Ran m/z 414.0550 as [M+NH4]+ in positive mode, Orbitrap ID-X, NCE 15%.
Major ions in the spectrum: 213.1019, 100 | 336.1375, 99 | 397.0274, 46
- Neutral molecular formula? C13H17ClN2O6S2
- Suggested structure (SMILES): CS(=O)(=O)N1CCCN(S(=O)(=O)c2cc(Cl)cc(C(=O)O)c2)CC1
